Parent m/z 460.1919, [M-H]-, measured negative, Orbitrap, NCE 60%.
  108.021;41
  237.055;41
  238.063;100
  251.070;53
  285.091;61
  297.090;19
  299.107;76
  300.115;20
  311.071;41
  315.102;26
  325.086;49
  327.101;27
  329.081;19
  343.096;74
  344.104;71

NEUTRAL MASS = 461.2002
FORMULA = C28H28FNO4
PRECURSOR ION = C28H27FNO4-
FRAGMENTS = 344.104 C22H16O4-; 343.096 C22H15O4-; 325.086 C22H13O3-; 299.107 C21H15O2-; 285.091 C20H13O2-; 251.070 C16H11O3-; 238.063 C15H10O3-; 108.021 C6H4O2-
CLASS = Phenylpropanoids and polyketides > Flavonoids > Hydroxyflavonoids
GROUPS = phenol, tertiary amine, benzene ring
SMILES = CC1=C(c2cccc(O)c2)C(c2ccc(OCCN3CC(CF)C3)cc2)Oc2ccc(O)cc21
